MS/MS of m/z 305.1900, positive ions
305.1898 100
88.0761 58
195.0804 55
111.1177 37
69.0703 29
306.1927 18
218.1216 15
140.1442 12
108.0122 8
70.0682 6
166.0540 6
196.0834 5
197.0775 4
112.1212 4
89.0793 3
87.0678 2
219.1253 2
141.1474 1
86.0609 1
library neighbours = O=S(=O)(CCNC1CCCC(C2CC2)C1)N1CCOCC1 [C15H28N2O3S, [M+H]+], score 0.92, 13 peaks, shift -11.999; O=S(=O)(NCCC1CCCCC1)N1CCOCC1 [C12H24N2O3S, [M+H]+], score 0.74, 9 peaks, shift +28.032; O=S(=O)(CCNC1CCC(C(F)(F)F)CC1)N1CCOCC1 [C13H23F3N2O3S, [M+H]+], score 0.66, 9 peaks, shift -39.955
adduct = [M+H]+
neutral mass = 304.1821
formula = C14H28N2O3S
fragments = 218.1216 C10H20NO2S+, 197.0775 C9H13N2OS+, 166.0540 C5H12NO3S+, 140.1442 C9H18N+, 111.1177 C8H15+, 108.0122 C2H6NO2S+, 88.0761 C4H10NO+, 69.0703 C5H9+
neutral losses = C4H9NO (morpholine) to 218.1216
smiles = CC1CCCC(NCCS(=O)(=O)N2CCOCC2)C1C
instrument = Bruker timsTOF Pro 2
collision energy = 20/40/60 eV combined
ccs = 173.5
